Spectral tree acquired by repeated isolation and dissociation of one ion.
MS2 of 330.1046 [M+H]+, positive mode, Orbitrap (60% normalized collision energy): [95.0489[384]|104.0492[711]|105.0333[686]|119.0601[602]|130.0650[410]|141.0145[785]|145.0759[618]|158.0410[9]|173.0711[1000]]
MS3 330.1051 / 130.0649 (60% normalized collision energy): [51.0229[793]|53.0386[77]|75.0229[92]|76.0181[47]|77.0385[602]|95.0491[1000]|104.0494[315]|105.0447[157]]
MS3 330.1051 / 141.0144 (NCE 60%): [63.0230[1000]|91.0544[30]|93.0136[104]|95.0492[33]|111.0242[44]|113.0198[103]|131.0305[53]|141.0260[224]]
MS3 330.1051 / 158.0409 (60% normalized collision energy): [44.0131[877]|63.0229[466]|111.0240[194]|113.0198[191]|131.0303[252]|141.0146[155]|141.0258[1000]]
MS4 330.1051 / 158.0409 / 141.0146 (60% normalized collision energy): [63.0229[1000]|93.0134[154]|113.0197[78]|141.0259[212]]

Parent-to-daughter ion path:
C17H14F2N3O2+, minus C10H11N3O gives C7H3F2O+
C17H14F2N3O2+, minus C10H8N2O gives C7H6F2NO+, minus H3N gives C7H3F2O+
1. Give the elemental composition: C17H13F2N3O2
2. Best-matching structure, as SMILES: O=C(NCCc1nnc(-c2ccccc2)o1)c1ccc(F)c(F)c1
